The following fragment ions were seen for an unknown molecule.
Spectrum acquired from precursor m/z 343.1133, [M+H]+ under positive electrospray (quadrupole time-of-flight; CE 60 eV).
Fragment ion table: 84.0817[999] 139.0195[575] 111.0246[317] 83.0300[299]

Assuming [M+H]+, subtracting the adduct gives 343.1133 - 1.0073 = 342.1060 Da for the neutral.
formula_candidates=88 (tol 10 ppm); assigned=C15H19FN2O4S; error=+3.1 ppm; rdbe=7
Sub-formulas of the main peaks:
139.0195 C7H4FO2+, loss of C8H16N2O2S
111.0246 C6H4FO+, loss of C9H16N2O3S
84.0817 C5H10N+, loss of C10H10FNO4S; tetrahydropyridinium (piperidine type)
83.0300 C5H4F+, loss of C10H16N2O4S
Fragments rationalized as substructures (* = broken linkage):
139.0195 *C(=O)c1cc(F)ccc1O
111.0246 *c1cc(F)ccc1O
84.0817 *C1CCCN(*)C1
Everything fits O=C(c1cc(F)ccc1O)N1CCCC(N2CCCS2(=O)=O)C1, a C15H19FN2O4S molecule.
